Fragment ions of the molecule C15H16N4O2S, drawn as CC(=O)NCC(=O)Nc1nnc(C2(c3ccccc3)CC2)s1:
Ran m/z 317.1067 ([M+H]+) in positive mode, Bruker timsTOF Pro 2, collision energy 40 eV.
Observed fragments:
75.0017 90, 91.0548 34 (C7H7+), 115.0547 134 (C9H7+), 117.0704 312 (C9H9+), 130.0653 37, 132.0811 32, 142.0657 84, 143.0738 275, 147.0268 93, 148.0240 43,
149.0429 69, 176.0534 301, 189.0363 316, 201.0483 49 (C11H9N2S+), 218.0754 1000 (C11H12N3S+), 230.0751 41 (C12H12N3S+)
CCS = 173.3
